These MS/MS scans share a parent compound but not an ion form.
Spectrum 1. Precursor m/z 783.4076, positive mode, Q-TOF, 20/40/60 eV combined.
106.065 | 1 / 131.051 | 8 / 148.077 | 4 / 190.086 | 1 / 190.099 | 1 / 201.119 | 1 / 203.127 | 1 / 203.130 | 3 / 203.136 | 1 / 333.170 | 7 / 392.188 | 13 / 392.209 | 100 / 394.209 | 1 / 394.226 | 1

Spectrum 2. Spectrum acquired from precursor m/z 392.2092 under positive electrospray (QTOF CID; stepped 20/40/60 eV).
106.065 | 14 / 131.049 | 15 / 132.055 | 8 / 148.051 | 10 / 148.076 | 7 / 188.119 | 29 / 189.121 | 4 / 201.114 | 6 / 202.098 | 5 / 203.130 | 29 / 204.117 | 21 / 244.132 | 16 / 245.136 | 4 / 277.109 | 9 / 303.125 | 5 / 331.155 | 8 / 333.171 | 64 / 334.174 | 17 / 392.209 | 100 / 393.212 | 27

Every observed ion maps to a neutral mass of 391.2002 from 783.4076 as [2M+H]+, 391.2019 from 392.2092 as [M+H]+.
Formula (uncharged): C22H25N5O2. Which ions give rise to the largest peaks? from the [2M+H]+ precursor, 392.209 C22H26N5O2+; 333.170 C20H21N4O+; 203.130 C11H15N4+; 148.077 C9H10NO+; 131.051 C9H7O+. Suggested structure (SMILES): c1cccc(C(Cc2nc(-c3ccc(N4CCCCC4)nc3)no2)NC(C)=O)c1.
